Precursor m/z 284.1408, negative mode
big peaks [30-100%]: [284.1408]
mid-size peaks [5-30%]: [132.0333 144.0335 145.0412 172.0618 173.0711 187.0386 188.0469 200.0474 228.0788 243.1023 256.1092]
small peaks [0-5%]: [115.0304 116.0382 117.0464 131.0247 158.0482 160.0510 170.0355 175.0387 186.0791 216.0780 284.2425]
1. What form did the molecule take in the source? [M-H]-
2. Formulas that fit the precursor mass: C16H19N3O2 (+1.2 ppm), C10H25Cl2N5 (-2.2 ppm), C11H20ClN7 (+4.2 ppm); 22 CHNOPSFCl formulas within 10 ppm
3. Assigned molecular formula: C16H19N3O2
4. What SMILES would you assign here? C=C(C)CCNC(=O)c1ccc2[nH]c(=O)n(C3CC3)c2c1
5. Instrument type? Bruker timsTOF Pro 2
6. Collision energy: stepped 20/40/60 eV
7. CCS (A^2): 177.5
